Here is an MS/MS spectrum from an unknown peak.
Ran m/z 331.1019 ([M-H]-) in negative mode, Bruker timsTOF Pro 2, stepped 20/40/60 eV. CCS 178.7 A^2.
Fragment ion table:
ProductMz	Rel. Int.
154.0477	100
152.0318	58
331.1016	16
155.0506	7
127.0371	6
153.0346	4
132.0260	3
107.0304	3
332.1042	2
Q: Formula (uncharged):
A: C16H14F2N4O2
Q: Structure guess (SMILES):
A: CCc1ncc(NC(=O)C(=O)N2CCc3c(F)cc(F)cc32)cn1
